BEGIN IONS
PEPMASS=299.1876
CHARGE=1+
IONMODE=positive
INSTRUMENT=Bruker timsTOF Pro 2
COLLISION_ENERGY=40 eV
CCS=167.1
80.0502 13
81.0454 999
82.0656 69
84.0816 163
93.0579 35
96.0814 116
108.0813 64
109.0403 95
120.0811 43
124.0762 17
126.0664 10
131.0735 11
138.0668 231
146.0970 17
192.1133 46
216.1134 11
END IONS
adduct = [M+H]+
neutral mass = 298.1794
precursor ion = C17H23N4O+
fragments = 192.1133 C10H14N3O+; 138.0668 C6H8N3O+; 109.0403 C5H5N2O+; 108.0813 C7H10N+; 96.0814 C6H10N+; 84.0816 C5H10N+; 82.0656 C5H8N+; 81.0454 C4H5N2+
diagnostic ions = 84.0816 = tetrahydropyridinium (piperidine type)
formula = C17H22N4O
rdbe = 9
groups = amide, aniline nitrogen, benzene ring, piperidine, pyrazole
smiles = Cc1cccc(NC2CCN(C(=O)Cn3cccn3)CC2)c1
